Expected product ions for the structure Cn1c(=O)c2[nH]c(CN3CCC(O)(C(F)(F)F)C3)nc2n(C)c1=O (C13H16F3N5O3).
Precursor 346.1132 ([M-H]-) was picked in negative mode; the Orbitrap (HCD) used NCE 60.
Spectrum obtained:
m/z | Height
:--- | :---
68.9955 | 45
136.0517 | 9
177.0420 | 46
178.0498 | 28
179.0576 | 4
192.0655 | 100
193.0733 | 66
220.0842 | 5
224.0552 | 9
276.1107 | 9
